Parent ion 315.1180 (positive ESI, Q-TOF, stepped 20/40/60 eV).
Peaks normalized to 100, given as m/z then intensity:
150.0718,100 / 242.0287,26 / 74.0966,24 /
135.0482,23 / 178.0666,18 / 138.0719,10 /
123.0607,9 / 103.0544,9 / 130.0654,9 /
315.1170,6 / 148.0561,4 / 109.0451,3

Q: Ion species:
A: [M+H]+
Q: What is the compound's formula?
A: C14H19FN2O3S
Q: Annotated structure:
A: CCN(CC)S(=O)(=O)CC(=O)N1CCc2ccc(F)cc21
